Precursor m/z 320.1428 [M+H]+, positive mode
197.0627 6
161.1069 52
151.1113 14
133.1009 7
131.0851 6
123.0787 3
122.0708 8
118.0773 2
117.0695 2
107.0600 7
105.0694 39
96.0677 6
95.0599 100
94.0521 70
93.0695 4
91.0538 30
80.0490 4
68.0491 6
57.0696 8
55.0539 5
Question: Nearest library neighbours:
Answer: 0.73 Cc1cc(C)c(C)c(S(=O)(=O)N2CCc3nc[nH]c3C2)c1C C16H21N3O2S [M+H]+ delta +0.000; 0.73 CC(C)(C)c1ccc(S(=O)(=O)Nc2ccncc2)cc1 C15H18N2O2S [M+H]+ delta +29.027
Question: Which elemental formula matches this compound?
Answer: C16H21N3O2S
Question: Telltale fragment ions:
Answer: 57.0696 = butyl cation
Question: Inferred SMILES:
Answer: CC(C)(C)c1ccc(S(=O)(=O)N2CCc3nc[nH]c3C2)cc1
Question: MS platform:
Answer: Orbitrap ID-X
Question: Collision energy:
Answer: NCE 60%
